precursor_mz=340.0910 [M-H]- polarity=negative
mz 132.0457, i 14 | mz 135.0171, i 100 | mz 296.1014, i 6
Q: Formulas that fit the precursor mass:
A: C15H14F3N3O3 (-1.3 ppm), C15H17ClF5N (+3.8 ppm), C15H20ClN3O2S (+5.3 ppm), C14H19ClF3NO3 (-6.7 ppm); 82 CHNOPSFCl formulas within 10 ppm
Q: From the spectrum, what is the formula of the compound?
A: C15H14F3N3O3
Q: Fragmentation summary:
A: 296.1014 C14H13F3N3O-; 135.0171 C4H2F3N2-; 132.0457 C8H6NO-
Q: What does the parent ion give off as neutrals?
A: CO2 (carbon dioxide) to 296.1014
Q: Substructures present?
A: carboxylic acid, amide, benzene ring, pyrazole, trifluoromethyl
Q: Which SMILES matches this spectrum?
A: Cc1ccc(NC(=O)C(C)n2ccc(C(F)(F)F)n2)cc1C(=O)O
Q: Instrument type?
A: Bruker timsTOF Pro 2
Q: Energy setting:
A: 40 eV
Q: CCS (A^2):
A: 196.8
